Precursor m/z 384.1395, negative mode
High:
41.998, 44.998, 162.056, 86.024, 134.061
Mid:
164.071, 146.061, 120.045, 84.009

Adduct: [M+HCOO]-
Formula: C15H21N3O6
Fragments: 164.071 C9H10NO2-; 162.056 C9H8NO2-; 134.061 C8H8NO-; 86.024 C3H4NO2-; 41.998 CNO-
Smiles: O=C(NCCO)c1cc(C(=O)NCCO)cc(C(=O)NCCO)c1
Name: LM 22A4
Instrument: Orbitrap ID-X
Collision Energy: NCE 60
